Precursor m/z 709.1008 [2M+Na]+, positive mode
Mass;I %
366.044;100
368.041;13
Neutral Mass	343.0548
Formula	C14H17NO5S2
Instrument	Bruker timsTOF Pro 2
Collision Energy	20 eV
Ccs	244.9
